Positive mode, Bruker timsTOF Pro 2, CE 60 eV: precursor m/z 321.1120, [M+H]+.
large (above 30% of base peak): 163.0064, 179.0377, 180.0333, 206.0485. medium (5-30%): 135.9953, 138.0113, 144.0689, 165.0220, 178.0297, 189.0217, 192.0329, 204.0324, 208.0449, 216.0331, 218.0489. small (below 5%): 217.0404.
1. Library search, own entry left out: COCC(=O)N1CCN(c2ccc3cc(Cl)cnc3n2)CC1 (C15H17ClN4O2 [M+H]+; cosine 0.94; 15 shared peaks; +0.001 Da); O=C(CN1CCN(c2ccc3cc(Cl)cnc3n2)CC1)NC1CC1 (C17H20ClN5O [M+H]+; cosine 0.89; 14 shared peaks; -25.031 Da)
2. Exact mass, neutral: 320.1040
3. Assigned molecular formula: C15H17ClN4O2
4. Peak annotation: 218.0489 C11H9ClN3+, 216.0331 C11H7ClN3+, 206.0485 C10H9ClN3+, 204.0324 C10H7ClN3+, 192.0329 C9H7ClN3+, 180.0333 C8H7ClN3+, 165.0220 C8H6ClN2+, 163.0064 C8H4ClN2+
5. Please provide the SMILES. CC(=O)NCC1CN(c2ccc3cc(Cl)cnc3n2)CCO1
